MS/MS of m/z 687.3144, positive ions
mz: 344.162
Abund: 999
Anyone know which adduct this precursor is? [2M+H]+
Exact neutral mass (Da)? 343.1532
Molecular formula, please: C18H21N3O4
Identify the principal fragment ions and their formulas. 344.162 C18H22N3O4+
Instrument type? Bruker timsTOF Pro 2
Energy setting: 20 eV
CCS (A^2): 247.5
